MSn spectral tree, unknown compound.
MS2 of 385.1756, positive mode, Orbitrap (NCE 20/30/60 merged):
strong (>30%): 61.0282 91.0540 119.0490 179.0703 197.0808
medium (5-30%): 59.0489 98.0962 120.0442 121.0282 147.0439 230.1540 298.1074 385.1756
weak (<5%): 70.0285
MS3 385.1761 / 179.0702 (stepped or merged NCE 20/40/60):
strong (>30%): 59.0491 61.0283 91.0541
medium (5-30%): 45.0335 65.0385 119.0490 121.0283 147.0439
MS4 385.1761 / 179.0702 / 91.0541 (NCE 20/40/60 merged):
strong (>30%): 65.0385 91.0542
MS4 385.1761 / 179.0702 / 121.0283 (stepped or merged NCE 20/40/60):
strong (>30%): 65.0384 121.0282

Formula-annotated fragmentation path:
C21H25N2O5+, minus C11H14N2O2 gives C10H11O3+, minus C3H4O3 gives C7H7+
C21H25N2O5+, minus C11H14N2O2 gives C10H11O3+, minus C3H6O gives C7H5O2+
{"adduct": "[M+H]+", "formula": "C21H24N2O5", "smiles": "COCCOc1ccccc1C(=O)Nc1ccc(C(=O)N2CCOCC2)cc1"}
